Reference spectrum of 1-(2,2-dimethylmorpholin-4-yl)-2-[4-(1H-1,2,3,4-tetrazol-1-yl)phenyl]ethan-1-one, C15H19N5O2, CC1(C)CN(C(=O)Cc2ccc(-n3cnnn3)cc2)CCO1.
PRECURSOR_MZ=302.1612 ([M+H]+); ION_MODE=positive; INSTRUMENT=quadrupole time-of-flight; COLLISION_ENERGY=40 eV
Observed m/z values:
m/z  Relative
88.0393  2
103.0551  4
104.0503  7
116.1092  8
131.0609  100
159.0537  5
160.0739  9
187.0618  20
302.1614  12
Ion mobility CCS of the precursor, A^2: 257.3
